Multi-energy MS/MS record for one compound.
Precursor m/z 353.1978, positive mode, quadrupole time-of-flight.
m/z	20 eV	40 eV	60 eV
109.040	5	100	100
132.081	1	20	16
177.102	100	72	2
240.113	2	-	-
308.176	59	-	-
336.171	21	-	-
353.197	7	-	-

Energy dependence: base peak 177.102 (C10H13N2O+) at low CE -> 109.040 (C5H5N2O+) at high CE.
1. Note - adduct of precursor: [M+H]+
2. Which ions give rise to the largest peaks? 336.171 C20H22N3O2+, 308.176 C19H22N3O+, 177.102 C10H13N2O+, 132.081 C9H10N+, 109.040 C5H5N2O+
3. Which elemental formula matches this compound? C20H24N4O2
4. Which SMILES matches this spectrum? Cc1c(C(=O)N2CCc3ccccc3C2C(N)=O)cnn1C1CCCC1
